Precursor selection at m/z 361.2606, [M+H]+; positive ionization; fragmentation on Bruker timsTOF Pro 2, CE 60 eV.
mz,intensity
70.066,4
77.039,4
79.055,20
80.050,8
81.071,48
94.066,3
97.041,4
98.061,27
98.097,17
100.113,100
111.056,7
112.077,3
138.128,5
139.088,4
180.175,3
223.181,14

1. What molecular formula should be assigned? C20H32N4O2
2. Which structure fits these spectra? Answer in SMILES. Cc1noc(C2CC2)c1NC(=O)NC1CCC(N2CCC(C)CC2)CC1
